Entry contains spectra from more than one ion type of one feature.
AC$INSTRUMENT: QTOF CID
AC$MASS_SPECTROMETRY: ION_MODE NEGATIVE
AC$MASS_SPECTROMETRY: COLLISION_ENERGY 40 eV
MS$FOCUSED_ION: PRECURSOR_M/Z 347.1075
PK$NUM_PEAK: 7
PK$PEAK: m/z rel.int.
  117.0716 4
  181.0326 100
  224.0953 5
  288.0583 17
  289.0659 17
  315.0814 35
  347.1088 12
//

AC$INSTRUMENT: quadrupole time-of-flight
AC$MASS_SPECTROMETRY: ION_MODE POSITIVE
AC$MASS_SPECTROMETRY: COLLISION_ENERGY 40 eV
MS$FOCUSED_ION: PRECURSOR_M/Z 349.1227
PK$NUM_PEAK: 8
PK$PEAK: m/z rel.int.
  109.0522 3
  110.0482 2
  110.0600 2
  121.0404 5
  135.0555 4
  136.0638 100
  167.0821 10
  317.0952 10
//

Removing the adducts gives 348.1148 from 347.1075 as [M-H]-, 348.1154 from 349.1227 as [M+H]+.
Which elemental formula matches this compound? C17H20N2O4S. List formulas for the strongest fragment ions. from the [M+H]+ precursor, 317.0952 C16H17N2O3S+; 167.0821 C8H11N2O2+; 136.0638 C7H8N2O+; 135.0555 C7H7N2O+; 121.0404 C6H5N2O+. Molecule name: N-[1-(2-methoxyethyl)-6-oxo-1,6-dihydropyridin-3-yl]-2,3-dihydro-1H-indene-5-sulfonamide. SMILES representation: COCCn1cc(NS(=O)(=O)c2ccc3c(c2)CCC3)ccc1=O.
